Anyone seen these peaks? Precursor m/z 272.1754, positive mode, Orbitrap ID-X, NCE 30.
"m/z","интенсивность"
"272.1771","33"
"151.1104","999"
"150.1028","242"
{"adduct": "[M+H]+", "formula": "C16H21N3O", "fragments": "151.1104 C8H13N3+, 150.1028 C8H12N3+", "smiles": "Cc1cccc(OC(C)c2nnc3n2CCCC3)c1C"}
